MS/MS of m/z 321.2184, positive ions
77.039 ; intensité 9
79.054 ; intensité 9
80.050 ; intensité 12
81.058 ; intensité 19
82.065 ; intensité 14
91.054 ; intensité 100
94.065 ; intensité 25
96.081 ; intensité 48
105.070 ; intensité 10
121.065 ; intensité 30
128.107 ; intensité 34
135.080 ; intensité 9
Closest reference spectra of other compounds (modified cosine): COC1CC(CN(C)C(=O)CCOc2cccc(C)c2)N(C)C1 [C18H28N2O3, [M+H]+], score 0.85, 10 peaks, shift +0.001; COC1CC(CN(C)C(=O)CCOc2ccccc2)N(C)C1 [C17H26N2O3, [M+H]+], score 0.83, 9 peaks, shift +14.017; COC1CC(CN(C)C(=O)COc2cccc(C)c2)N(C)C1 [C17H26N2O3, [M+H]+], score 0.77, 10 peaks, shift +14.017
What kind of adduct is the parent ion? [M+H]+
Deduce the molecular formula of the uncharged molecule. C18H28N2O3
Main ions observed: 128.107 C7H14NO+; 96.081 C6H10N+; 91.054 C7H7+
What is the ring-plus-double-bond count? 6
Give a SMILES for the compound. COc1ccccc1CCC(=O)N(C)CC1CC(OC)CN1C
Which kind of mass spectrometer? Bruker timsTOF Pro 2
CE: 60 eV
CCS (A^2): 174.1
